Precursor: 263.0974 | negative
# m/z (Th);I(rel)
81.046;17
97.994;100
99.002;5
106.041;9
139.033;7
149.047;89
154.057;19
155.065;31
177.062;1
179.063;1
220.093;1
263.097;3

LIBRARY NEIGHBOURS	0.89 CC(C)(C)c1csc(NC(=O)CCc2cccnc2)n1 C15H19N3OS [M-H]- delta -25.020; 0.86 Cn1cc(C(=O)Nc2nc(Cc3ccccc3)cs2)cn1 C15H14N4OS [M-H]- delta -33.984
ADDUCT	[M-H]-
FORMULA	C12H16N4OS
PRECURSOR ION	C12H15N4OS-
SMILES	N(C(=O)c1cnn(C)c1)c1nc(C(C)(C)C)cs1
NAME	N-(4-tert-butyl-1,3-thiazol-2-yl)-1-methyl-1H-pyrazole-4-carboxamide
INSTRUMENT	Bruker timsTOF Pro 2
COLLISION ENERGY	40 eV
CCS	169.3
